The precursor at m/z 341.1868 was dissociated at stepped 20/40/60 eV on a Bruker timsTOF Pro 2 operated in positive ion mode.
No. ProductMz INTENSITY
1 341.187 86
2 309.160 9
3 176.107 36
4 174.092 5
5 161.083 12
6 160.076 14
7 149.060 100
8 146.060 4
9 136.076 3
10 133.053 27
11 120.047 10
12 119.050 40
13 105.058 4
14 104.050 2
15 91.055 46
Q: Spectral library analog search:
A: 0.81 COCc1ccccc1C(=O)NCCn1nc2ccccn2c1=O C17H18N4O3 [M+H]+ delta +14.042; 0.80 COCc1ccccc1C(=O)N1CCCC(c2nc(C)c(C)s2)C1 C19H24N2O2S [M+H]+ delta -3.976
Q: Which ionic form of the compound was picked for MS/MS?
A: [M+H]+
Q: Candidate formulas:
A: C17H25FN2O4 (-0.9 ppm), C20H24N2O3 (+2.4 ppm), C10H22F6N6 (-4.4 ppm), C15H22F2N6O (-8.2 ppm), C10H28N8OS2 (-9.5 ppm); 41 CHNOPSFCl formulas within 10 ppm
Q: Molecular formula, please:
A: C20H24N2O3
Q: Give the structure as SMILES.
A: COCc1ccccc1C(=O)NC1CCN(c2ccccc2OC)C1
